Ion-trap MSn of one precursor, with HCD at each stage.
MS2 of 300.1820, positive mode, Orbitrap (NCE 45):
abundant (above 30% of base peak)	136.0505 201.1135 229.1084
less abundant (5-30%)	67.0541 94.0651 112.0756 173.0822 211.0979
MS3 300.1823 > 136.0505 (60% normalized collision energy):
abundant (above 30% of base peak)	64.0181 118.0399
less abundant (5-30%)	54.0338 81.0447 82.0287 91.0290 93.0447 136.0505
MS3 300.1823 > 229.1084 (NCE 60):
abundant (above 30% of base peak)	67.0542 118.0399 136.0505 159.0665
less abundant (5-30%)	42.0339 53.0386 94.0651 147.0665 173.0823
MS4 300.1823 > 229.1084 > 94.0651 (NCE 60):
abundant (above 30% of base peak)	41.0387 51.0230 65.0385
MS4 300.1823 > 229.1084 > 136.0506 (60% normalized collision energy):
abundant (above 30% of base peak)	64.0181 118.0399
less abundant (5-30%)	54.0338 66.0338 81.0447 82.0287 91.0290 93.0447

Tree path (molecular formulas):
C16H22N5O+ -(C4H9N)-> C12H13N4O+ -(C6H5N3O)-> C6H8N+
Adduct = [M+H]+
Formula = C16H21N5O
Smiles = O=C(NCC1CC1)C1CCCN(c2ncnc3[nH]ccc23)C1
